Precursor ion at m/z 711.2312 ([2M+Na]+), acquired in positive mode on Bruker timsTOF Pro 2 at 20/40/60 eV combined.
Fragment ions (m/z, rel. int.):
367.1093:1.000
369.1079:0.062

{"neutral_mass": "344.1195", "formula": "C18H20N2O3S"}
